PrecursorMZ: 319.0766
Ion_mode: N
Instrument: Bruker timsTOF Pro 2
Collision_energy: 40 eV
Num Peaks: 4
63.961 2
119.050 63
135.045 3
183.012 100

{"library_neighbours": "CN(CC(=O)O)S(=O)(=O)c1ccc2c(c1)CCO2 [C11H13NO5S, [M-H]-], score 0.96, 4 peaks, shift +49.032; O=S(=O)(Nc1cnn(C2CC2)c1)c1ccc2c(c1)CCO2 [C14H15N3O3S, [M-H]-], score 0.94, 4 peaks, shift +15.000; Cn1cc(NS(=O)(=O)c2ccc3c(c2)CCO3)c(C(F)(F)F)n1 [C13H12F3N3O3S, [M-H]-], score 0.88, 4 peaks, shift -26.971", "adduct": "[M-H]-", "formula": "C15H16N2O4S", "smiles": "Cc1noc(C2CC2)c1NS(=O)(=O)c1ccc2c(c1)CCO2"}
